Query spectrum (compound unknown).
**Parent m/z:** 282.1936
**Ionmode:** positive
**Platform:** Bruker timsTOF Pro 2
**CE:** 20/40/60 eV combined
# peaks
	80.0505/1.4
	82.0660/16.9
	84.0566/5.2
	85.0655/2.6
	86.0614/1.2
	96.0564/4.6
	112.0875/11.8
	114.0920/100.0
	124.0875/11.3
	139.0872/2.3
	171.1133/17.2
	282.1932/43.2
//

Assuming [M+H]+, what neutral mass results? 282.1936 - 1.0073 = 281.1863 Da.
8 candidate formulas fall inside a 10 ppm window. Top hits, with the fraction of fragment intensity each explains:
C10H24FN5O3 0.0 ppm, 69%
C11H28N3O3P -1.8 ppm, 59%
C13H23N5O2 +4.1 ppm, 100%
C10H27N5O2S -7.9 ppm, 59%
Final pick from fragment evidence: C13H23N5O2, at +4.1 ppm, RDBE 5.
Fragment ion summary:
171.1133 C8H15N2O2+, loss of C5H9N3
124.0875 C6H10N3+, loss of C7H14N2O2
114.0920 C6H12NO+, loss of C7H12N4O
112.0875 C5H10N3+, loss of C8H14N2O2
96.0564 C4H6N3+, loss of C9H18N2O2
84.0566 C3H6N3+, loss of C10H18N2O2
82.0660 C5H8N+, loss of C8H16N4O2
Confirmed: CCn1nnc(C)c1CN1CCCC1(COC)C(N)=O (C13H23N5O2).
